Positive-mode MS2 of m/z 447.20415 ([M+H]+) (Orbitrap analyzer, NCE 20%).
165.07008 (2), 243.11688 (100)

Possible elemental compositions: C28H25F3N2 (-0.2 ppm), C21H34O8S (-1.3 ppm), C14H32ClFN8O3S (-4.9 ppm); 86 CHNOPSFCl formulas within 5 ppm
Deduce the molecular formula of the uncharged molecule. C28H25F3N2
Functional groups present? benzene ring; imidazole; trifluoromethyl
Connectivity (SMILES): Cc1nc(CC2(C(F)(F)F)CC2)cn1C(c1ccccc1)(c1ccccc1)c1ccccc1
